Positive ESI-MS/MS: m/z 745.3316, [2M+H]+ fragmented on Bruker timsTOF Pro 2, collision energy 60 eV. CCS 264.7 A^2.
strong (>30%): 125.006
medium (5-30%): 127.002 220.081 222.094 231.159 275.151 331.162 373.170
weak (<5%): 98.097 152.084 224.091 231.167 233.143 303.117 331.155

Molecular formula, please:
C19H24N4O2S
Determine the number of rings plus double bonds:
10
Structure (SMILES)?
CC(=O)N(Cc1cncnc1)C1CCCN(C(=O)c2ccc(C)s2)CC1
Which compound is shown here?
N-[1-(5-methylthiophene-2-carbonyl)azepan-4-yl]-N-[(pyrimidin-5-yl)methyl]acetamide
